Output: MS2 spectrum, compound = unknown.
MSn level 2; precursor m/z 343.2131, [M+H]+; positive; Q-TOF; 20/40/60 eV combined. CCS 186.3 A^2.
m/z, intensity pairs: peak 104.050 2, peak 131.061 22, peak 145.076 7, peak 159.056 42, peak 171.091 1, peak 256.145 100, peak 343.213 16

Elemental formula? C19H26N4O2. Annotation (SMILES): Cc1nc2cc(C(=O)N3CCCCC3CN3CCOCC3)ccc2[nH]1.
